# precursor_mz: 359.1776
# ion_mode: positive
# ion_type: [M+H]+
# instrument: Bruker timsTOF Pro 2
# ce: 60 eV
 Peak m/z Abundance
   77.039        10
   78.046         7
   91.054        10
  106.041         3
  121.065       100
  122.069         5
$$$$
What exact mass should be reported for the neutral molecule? 358.1693. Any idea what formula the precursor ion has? C20H24FN2O3+. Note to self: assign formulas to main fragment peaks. 121.065 C8H9O+, 91.054 C7H7+, 78.046 C6H6+, 77.039 C6H5+. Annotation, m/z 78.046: C6H6+. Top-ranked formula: C20H23FN2O3. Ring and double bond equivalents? 10. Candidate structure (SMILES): COc1ccc(CN2CCN(C(=O)c3ccc(OC)cc3F)CC2)cc1.
